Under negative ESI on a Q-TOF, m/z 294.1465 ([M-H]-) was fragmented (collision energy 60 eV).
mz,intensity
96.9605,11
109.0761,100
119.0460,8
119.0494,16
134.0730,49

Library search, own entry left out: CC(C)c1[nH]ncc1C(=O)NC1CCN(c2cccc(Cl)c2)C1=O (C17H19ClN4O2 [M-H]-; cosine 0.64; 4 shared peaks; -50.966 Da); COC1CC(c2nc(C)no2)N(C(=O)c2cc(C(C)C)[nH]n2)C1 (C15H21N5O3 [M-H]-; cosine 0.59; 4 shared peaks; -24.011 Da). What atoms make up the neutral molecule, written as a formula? C14H21N3O4. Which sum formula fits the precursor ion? C14H20N3O4-. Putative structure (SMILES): CC(C)c1cc(C(=O)NCC2(C(=O)O)CCOCC2)n[nH]1.
